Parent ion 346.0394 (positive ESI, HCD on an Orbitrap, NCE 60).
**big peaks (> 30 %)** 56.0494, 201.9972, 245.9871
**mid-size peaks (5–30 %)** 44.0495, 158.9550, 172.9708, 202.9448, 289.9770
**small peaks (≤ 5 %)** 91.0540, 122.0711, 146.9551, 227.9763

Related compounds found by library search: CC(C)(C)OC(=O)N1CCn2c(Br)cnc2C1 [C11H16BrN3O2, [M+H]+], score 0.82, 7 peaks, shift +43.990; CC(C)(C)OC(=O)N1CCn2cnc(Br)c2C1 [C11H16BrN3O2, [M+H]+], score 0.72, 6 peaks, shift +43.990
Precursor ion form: [M+H]+
Monoisotopic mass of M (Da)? 345.0324
Best-fit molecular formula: C12H16BrN3O4
Rings/DBs: 6
Assigned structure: CC(C)(C)OC(=O)N1CCn2c(nc(Br)c2C(=O)O)C1
